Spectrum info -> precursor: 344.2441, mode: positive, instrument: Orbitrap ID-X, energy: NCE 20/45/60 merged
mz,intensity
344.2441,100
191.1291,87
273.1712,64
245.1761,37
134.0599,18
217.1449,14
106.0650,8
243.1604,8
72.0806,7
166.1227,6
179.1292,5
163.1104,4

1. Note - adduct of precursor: [M+H]+
2. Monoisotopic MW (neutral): 343.2372
3. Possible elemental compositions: C19H37NS2 (+0.2 ppm), C19H29N5O (-1.1 ppm), C18H33NO5 (+2.8 ppm), C16H30FN5O2 (-4.5 ppm); 6 CHNOPSFCl formulas within 5 ppm
4. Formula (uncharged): C19H29N5O
5. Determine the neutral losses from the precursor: C4H9N (pyrrolidine) to 273.1712
6. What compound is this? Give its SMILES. n1cnc(N2CCC(C(=O)N3CCCC3)CC2)cc1N1CCCCC1
